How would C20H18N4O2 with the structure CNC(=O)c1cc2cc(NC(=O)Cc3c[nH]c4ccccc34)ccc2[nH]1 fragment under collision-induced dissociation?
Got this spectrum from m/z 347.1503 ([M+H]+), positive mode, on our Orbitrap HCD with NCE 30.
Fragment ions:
strong (>30%): 130.0651 [C9H8N+]
medium (5-30%): 190.0975 [C10H12N3O+] 133.0760 [C8H9N2+]
weak (<5%): 159.0553 [C9H7N2O+] 132.0808 [C9H10N+]
